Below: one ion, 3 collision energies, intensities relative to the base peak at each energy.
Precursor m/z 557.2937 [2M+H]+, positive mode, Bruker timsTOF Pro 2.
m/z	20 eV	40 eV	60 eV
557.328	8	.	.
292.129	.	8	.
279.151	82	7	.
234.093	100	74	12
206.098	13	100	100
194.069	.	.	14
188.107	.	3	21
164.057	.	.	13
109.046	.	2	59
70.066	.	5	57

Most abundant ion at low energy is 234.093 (C13H13FNO2+); at high energy it is 206.098 (C12H13FNO+).
fragments	234.093 C13H13FNO2+, 206.098 C12H13FNO+, 188.107 C12H14NO+, 70.066 C4H8N+
formula	C15H19FN2O2
smiles	CN(C)C(=O)C1CCCN1C(=O)Cc1ccccc1F
name	1-[2-(2-fluorophenyl)acetyl]-N,N-dimethylpyrrolidine-2-carboxamide
